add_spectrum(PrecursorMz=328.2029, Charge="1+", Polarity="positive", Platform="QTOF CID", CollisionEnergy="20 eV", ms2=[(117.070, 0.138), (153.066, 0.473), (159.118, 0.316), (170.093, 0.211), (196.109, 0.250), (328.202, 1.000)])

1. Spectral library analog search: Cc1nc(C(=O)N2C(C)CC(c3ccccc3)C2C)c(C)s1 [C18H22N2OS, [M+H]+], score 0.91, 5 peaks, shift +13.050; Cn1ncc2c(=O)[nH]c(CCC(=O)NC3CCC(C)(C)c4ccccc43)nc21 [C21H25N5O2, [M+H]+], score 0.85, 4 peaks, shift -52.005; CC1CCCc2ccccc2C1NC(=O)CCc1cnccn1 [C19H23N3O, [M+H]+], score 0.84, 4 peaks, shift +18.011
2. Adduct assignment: [M+H]+
3. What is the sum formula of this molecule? C19H25N3O2
4. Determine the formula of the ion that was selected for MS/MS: C19H26N3O2+
5. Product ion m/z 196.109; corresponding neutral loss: C10H12
6. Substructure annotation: amide; methoxy; benzene ring; pyrrolidine; pyrazole
7. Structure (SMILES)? O=C(c1ccn(CCOC)n1)N1C(C)CC(c2ccccc2)C1C
